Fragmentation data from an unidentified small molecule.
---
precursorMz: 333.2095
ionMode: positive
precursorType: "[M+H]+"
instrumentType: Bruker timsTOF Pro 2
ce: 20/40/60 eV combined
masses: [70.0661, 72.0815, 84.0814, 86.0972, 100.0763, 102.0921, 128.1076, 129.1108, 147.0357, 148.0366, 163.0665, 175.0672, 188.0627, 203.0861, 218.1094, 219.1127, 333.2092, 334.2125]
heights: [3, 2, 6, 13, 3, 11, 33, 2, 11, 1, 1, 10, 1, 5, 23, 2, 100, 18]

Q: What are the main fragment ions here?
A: 218.1094 C12H13FN3+; 175.0672 C10H8FN2+; 147.0357 C8H4FN2+; 128.1076 C7H14NO+; 102.0921 C5H12NO+; 86.0972 C5H12N+; 84.0814 C5H10N+; 70.0661 C4H8N+
Q: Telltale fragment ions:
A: 100.0763 = methylene-morpholinium
Q: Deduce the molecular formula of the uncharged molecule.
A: C18H25FN4O
Q: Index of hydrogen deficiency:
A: 8
Q: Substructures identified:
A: tertiary amine; aniline nitrogen; nitrile; benzene ring; piperazine; morpholine; aryl fluoride
Q: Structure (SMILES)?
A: c1(N2CCN(CC3CN(CC)CCO3)CC2)ccc(C#N)cc1F
